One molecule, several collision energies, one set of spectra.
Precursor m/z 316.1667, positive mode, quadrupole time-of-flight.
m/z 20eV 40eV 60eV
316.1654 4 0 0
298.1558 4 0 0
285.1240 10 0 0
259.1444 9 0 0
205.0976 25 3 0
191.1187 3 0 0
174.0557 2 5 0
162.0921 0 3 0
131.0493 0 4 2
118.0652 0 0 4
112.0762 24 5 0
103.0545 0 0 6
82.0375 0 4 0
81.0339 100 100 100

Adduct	[M+H]+
Fragments	205.0976 C11H13N2O2+; 112.0762 C6H10NO+; 81.0339 C5H5O+
Formula	C17H21N3O3
Smiles	CNC(=O)c1cccc(CCNC(=O)N(C)Cc2ccco2)c1
